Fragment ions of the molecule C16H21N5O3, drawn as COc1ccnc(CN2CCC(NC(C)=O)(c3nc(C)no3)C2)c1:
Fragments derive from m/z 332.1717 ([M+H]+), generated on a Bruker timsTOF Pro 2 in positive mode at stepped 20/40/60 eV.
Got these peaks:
	332.1730 | 100 C16H22N5O3+
	290.1626 | 12 C14H20N5O2+
	273.1363 | 3 C14H17N4O2+
	248.1408 | 4 C13H18N3O2+
	189.1033 | 5 C11H13N2O+
	164.0831 | 5 C8H10N3O+
	163.0880 | 3 C9H11N2O+
	151.0876 | 10 C8H11N2O+
	124.0757 | 6 C7H10NO+
	123.0679 | 15
	122.0610 | 15 C7H8NO+
	110.0610 | 3 C6H8NO+
